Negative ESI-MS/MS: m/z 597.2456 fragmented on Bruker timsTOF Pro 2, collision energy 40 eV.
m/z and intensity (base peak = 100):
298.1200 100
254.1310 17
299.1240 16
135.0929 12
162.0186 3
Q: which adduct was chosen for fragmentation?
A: [2M-H]-
Q: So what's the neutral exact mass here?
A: 299.1270
Q: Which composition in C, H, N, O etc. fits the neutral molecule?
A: C16H17N3O3
Q: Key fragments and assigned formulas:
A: 298.1200 C16H16N3O3-, 254.1310 C15H16N3O-, 135.0929 C8H11N2-
Q: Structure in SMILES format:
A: Cc1ncc(C(=O)Nc2cccc(C(=O)O)c2)c(C(C)C)n1
